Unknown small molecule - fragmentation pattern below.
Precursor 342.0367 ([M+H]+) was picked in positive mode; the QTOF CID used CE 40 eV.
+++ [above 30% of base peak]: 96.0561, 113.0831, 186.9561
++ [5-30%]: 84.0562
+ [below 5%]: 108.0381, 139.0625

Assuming [M+H]+, what neutral mass results? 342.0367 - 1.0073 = 341.0294 Da.
Allowing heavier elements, C12H13BrFN5O fits at +2.0 ppm (RDBE 8).
Peak-by-peak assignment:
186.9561 C7H5BrF+, loss of C5H9N5O
113.0831 C4H9N4+, loss of C8H5BrFNO
96.0561 C4H6N3+, loss of C8H8BrFN2O
84.0562 C3H6N3+, loss of C9H8BrFN2O
Substructures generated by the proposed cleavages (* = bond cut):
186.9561 *Cc1ccc(F)cc1Br
113.0831 *NCc1nc(C)n[nH]1
96.0561 *Cc1nc(C)n[nH]1
84.0562 *c1nc(C)n[nH]1
What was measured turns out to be c1(CNC(=O)NCc2ccc(F)cc2Br)nc(C)n[nH]1, i.e. C12H13BrFN5O.
